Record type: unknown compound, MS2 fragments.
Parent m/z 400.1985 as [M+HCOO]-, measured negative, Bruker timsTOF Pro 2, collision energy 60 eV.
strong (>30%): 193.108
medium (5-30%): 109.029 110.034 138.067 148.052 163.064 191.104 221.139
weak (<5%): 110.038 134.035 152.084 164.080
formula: C19H25N5O2
rdbe: 10
name: N-benzyl-4-[(6-ethoxypyrimidin-4-yl)amino]piperidine-1-carboxamide
smiles: CCOc1cc(NC2CCN(C(=O)NCc3ccccc3)CC2)ncn1
